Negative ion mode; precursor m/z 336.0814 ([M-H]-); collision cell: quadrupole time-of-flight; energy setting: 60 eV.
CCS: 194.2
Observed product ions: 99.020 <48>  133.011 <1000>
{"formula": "C18H15N3O2S", "fragments": "99.020 C3H3N2O2-", "smiles": "NC(=O)CNC(=O)c1sc(-c2ccccc2)nc1-c1ccccc1"}
